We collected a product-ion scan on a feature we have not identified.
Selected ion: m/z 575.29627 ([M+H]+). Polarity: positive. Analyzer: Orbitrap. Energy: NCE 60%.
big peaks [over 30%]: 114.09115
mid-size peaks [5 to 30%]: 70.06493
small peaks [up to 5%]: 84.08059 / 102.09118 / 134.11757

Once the [M+H]+ adduct is accounted for, M = 575.29627 - 1.0073 = 574.2890 Da.
Note: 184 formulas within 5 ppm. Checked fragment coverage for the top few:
C30H42N2O9 -0.1 ppm, 100%
C26H38F4N6O4 -0.1 ppm, 100%
C25H39N10O4P -0.6 ppm, 100%
C20H40F2N8O9 +0.6 ppm, 100%
C26H39ClN10O3 -0.9 ppm, 100%
Tied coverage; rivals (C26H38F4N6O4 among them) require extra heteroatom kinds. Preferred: C30H42N2O9, -0.1 ppm, RDBE 11.
The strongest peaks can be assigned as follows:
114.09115 C6H12NO+, loss of C24H31NO8
102.09118 C5H12NO+, loss of C25H31NO8
70.06493 C4H8N+, loss of C26H35NO9
Structural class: Benzenoids > Benzene and substituted derivatives > Benzophenones
These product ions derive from CCc1c(O)cc(O)c(C(=O)c2ccc(OCCN3CCOCC3)c(OC)c2)c1CC(=O)N(CCOC)CCOC, molecular formula C30H42N2O9.
